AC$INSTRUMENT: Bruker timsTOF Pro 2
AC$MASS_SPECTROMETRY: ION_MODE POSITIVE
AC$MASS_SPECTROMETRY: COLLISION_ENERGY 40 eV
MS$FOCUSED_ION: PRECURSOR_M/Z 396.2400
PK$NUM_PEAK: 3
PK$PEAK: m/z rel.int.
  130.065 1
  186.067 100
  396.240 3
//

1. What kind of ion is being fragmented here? [M+H]+
2. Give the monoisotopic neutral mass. 395.2321
3. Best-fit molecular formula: C22H29N5O2
4. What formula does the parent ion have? C22H30N5O2+
5. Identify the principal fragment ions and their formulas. 186.067 C10H8N3O+
6. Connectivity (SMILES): C1CC(C(=O)N2CCCC(C)C2)CCN1C(=O)c1cn(C)nc1-c1ccncc1
7. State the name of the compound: 4-{1-methyl-4-[4-(3-methylpiperidine-1-carbonyl)piperidine-1-carbonyl]-1H-pyrazol-3-yl}pyridine
